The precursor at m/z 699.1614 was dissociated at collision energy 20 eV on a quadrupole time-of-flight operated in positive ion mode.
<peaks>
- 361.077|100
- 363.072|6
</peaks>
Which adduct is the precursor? [2M+Na]+. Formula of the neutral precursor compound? C14H18N4O2S2.
